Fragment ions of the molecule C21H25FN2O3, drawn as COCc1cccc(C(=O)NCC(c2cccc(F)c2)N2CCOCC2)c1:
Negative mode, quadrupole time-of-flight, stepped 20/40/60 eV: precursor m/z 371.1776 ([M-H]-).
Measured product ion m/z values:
116.048[8] 116.052[3] 136.057[100][C8H7FN-] 194.099[22][C11H13FNO-] 371.177[78][C21H24FN2O3-]
